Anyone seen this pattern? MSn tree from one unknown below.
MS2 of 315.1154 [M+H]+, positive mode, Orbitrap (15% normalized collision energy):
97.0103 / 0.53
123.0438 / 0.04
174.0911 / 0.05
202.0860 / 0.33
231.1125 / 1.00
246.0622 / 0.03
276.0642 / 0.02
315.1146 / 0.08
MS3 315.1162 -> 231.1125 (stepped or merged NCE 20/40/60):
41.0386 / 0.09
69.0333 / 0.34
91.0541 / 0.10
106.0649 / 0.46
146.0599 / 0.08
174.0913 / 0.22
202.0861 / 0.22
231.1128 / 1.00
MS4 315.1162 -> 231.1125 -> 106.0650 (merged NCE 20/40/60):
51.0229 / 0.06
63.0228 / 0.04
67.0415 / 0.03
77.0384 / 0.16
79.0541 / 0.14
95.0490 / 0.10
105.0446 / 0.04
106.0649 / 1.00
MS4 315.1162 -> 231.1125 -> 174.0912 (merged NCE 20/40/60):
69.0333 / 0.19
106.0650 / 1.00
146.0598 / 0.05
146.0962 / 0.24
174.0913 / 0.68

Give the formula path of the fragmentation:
C17H19N2O2S+ -(C4H4S)-> C13H15N2O2+ -(C6H7NO2)-> C7H8N+
C17H19N2O2S+ -(C4H4S)-> C13H15N2O2+ -(C2H3NO)-> C11H12NO+
1. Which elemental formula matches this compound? C17H18N2O2S
2. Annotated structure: c1cc(CC(=O)NCc2cccs2)ccc1NC(=O)C1CC1
